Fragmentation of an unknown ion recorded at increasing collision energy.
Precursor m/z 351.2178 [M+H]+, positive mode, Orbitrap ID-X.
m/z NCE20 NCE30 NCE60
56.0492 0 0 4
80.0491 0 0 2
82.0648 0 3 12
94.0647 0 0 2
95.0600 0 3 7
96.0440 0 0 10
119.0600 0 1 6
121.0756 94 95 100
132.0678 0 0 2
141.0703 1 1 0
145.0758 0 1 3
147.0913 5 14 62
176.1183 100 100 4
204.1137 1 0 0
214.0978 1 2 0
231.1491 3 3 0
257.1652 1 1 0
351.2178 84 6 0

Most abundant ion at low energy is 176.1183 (C10H14N3+); at high energy it is 121.0756 (C7H9N2+).
Fragments	176.1183 C10H14N3+; 147.0913 C9H11N2+; 121.0756 C7H9N2+; 82.0648 C5H8N+
Formula	C21H26N4O
Smiles	O=C(CN1CCN(c2ccccn2)CC1)N1CC(Cc2ccccc2)C1
